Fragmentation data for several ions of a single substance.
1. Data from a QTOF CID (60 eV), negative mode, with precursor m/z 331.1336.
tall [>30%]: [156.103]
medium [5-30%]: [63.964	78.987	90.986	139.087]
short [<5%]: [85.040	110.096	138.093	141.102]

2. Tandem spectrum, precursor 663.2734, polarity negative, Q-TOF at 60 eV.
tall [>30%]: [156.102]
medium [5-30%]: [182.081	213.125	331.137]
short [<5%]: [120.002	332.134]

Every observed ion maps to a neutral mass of 332.1409 from 331.1336 as [M-H]-, 332.1403 from 663.2734 as [2M-H]-.
1. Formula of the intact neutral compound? C14H24N2O5S
2. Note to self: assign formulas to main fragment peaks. from the [2M-H]- precursor, 213.125 C10H17N2O3-, 182.081 C9H12NO3-, 156.102 C8H14NO2-
3. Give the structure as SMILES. CN(C(=O)N1CCC(CCC(=O)O)CC1)C1CCS(=O)(=O)C1
4. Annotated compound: 3-{1-[(1,1-dioxo-1lambda6-thiolan-3-yl)(methyl)carbamoyl]piperidin-4-yl}propanoic acid
